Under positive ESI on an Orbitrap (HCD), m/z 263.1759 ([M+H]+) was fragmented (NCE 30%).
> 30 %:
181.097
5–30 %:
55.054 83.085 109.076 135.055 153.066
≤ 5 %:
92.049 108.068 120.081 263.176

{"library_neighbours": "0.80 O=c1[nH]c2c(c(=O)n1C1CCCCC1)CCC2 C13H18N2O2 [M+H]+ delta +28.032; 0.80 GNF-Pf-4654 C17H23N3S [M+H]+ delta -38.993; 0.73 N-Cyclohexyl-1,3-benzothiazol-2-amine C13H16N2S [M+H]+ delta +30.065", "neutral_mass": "262.1681", "formula": "C15H22N2O2", "rdbe": "6", "name": "Ferrostatin-1", "smiles": "CCOC(=O)c1ccc(NC2CCCCC2)c(N)c1"}
